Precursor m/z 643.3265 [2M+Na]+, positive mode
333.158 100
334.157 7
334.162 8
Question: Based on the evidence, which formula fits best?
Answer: C19H22N2O2
Question: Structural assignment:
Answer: CC(NC(=O)c1ccccc1Nc1ccccc1)C1CCCO1
Question: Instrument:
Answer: Bruker timsTOF Pro 2
Question: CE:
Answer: 60 eV
Question: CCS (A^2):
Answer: 250.6
